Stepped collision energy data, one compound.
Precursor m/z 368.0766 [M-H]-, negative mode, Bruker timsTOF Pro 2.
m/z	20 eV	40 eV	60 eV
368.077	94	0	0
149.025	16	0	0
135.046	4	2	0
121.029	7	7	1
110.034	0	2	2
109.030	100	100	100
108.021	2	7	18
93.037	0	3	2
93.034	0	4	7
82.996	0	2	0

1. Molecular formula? C20H16FNO3S
2. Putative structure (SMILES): O=C(NC(c1ccc(F)cc1)c1cccs1)C1COc2ccccc2O1
